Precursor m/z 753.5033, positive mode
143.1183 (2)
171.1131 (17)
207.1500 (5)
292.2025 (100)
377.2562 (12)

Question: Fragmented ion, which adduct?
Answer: [2M+H]+
Question: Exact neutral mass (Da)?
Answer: 376.2474
Question: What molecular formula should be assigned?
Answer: C20H32N4O3
Question: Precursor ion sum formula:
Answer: C40H65N8O6+
Question: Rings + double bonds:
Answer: 7
Question: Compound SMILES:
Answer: CCCNC(=O)NC(C)(C)C(=O)NCc1ccc(C(=O)N(C)C(C)C)cc1
Question: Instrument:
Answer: Bruker timsTOF Pro 2
Question: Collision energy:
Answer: 40 eV
Question: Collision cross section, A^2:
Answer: 286.9
